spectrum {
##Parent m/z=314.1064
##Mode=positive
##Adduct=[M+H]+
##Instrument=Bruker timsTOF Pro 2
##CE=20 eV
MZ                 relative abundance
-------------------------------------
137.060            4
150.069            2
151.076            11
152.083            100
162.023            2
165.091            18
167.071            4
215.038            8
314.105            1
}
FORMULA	C14H19NO5S
FRAGMENTS	215.038 C9H11O4S+, 152.083 C9H12O2+, 151.076 C9H11O2+
SMILES	COc1cc(C)c(S(=O)(=O)CC(=O)NC2CC2)cc1OC
